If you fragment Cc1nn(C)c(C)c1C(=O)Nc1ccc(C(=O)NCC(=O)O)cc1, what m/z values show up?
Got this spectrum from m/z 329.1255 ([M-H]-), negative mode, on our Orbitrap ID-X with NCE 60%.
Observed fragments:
{41.9980, 408} <CNO->
{68.0248, 252}
{92.0500, 999} <C6H6N->
{109.0765, 177} <C6H9N2->
{117.0453, 176} <C7H5N2->
{118.0293, 104} <C7H4NO->
{149.0714, 315} <C8H9N2O->
